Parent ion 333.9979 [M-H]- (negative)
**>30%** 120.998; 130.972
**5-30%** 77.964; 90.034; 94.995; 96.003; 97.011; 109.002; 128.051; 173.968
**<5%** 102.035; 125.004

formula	C12H14ClNO4S2
fragments	102.035 C7H4N-, 97.011 C5H5S-, 77.964 NO2S-
groups	carboxylic acid; sulfonamide; pyrrolidine; thiophene; aryl chloride
smiles	C1CC2C(C(=O)O)CC1N2S(=O)(=O)c1cc(C)c(Cl)s1
instrument	Bruker timsTOF Pro 2
collision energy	60 eV
ccs	167.9
